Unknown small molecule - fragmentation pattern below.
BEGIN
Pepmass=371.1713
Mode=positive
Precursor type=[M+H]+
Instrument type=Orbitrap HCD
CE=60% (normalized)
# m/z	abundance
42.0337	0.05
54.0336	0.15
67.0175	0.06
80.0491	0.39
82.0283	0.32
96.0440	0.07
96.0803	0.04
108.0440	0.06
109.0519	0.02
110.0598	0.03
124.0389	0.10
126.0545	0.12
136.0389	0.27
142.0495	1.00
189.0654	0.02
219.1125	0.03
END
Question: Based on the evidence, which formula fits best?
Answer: C19H22N4O4
Question: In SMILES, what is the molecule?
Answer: Cc1nc(C(=O)N2CC3(CCN(C(=O)c4ccn(C)c(=O)c4)C3)C2)c(C)o1
